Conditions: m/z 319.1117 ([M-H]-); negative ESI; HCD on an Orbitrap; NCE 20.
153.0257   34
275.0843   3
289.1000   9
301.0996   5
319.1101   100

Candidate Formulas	C14H22FO5P (+0.3 ppm), C14H22F2N2S2 (-0.8 ppm), C14H14F2N6O (-2.3 ppm), C18H21ClO3 (+3.3 ppm); 30 CHNOPSFCl formulas within 5 ppm
Formula	C14H14F2N6O
Fragments	301.0996 C14H11F2N6-, 289.1000 C13H11F2N6-
Groups	alcohol; aniline nitrogen; benzene ring; pyrazole; pyrimidine; aryl fluoride
Smiles	Cn1ncc2c(NCCO)nc(Nc3ccc(F)c(F)c3)nc21
Name	2-((6-((3,4-difluorophenyl)amino)-1-methyl-1H-pyrazolo[3,4-d]pyrimidin-4-yl)amino)ethanol
